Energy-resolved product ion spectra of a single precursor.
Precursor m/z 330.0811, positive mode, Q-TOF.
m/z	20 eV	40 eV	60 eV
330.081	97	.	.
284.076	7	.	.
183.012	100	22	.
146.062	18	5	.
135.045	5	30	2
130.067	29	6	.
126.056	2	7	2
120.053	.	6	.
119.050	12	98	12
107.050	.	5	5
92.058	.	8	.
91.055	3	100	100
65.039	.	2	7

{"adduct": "[M+H]+", "formula": "C14H16FNO5S", "smiles": "N1(S(=O)(=O)c2cccc3c2OCC3)CCC(C(F)C(=O)O)C1"}
